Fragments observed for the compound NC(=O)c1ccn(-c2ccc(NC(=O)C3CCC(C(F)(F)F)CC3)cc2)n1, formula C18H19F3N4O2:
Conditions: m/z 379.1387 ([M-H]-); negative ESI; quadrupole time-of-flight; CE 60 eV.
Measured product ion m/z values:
157.0645 999 C11H9O-
184.0513 629 C10H6N3O-
201.0779 274 C10H9N4O-
133.0401 210
157.0402 140
117.0449 71
336.1339 62 C17H17F3N3O-
131.0610 46
Ion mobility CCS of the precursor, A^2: 195.9
